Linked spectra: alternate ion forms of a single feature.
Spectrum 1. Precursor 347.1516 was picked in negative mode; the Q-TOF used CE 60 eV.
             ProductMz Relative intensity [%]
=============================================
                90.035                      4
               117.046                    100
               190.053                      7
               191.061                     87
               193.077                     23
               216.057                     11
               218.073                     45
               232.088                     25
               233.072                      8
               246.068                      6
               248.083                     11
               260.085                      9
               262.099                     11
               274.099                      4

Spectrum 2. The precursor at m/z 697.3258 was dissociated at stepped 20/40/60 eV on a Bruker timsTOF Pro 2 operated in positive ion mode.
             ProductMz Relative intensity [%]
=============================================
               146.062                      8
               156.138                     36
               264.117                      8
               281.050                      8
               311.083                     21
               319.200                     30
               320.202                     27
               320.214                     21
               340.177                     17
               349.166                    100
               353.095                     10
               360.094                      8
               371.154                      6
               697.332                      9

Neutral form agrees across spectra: 348.1589 from 347.1516 as [M-H]-, 348.1593 from 697.3258 as [2M+H]+.
- Neutral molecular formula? C20H20N4O2
- Product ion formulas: from the [M-H]- precursor, 232.088 C15H10N3-; 218.073 C14H8N3-; 193.077 C13H9N2-; 191.061 C13H7N2-; 117.046 C7H5N2-
- Structure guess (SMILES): CC1CC(=O)NCCN1C(=O)c1cccc(Nc2ccc(C#N)cc2)c1
